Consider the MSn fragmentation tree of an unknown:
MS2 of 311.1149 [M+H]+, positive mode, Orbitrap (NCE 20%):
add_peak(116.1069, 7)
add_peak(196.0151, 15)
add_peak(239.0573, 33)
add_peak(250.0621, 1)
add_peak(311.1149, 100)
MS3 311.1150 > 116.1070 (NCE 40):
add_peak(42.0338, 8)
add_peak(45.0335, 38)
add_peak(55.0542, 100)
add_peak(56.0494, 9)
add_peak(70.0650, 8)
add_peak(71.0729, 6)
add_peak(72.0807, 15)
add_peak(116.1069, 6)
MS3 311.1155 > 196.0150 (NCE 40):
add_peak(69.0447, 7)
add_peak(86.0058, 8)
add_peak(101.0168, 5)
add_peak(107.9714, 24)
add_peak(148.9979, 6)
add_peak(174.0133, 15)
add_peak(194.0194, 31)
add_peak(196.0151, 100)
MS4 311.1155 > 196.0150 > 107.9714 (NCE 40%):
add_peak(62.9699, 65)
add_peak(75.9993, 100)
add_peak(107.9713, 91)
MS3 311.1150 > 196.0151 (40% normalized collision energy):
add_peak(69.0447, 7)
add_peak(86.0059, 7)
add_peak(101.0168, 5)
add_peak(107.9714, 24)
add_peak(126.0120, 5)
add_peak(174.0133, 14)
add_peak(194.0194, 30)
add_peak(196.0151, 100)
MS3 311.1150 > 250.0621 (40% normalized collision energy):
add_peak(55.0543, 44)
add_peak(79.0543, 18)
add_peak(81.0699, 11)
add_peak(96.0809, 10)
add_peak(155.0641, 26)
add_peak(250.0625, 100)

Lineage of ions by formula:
C11H18F3N4OS+ -(C5H4F3N3S)-> C6H14NO+
C11H18F3N4OS+ -(C6H13NO)-> C5H5F3N3S+
C11H18F3N4OS+ -(C6H13NO)-> C5H5F3N3S+
C11H18F3N4OS+ -(C2H7NO)-> C9H11F3N3S+
formula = C11H17F3N4OS
smiles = CC1(C)CN(CCNc2nc(C(F)(F)F)ns2)CCO1
